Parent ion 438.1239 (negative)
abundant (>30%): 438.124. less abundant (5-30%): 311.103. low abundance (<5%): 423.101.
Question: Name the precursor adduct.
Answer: [M-H]-
Question: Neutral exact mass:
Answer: 439.1314
Question: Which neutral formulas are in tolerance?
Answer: C21H21N5O4S (-0.6 ppm), C13H31ClN3O7PS (+0.7 ppm), C14H23F6N5S2 (+2.9 ppm), C12H21F4N5O8 (-3.3 ppm), C12H29N3O10S2 (+4.0 ppm); 119 CHNOPSFCl formulas within 5 ppm
Question: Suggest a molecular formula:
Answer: C21H21N5O4S
Question: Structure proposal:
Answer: c1cc(-c2nn3c(CC)nnc3s2)ccc1NC(=O)c1cc(OC)c(OC)c(OC)c1
Question: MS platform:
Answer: Orbitrap ID-X
Question: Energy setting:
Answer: NCE 20
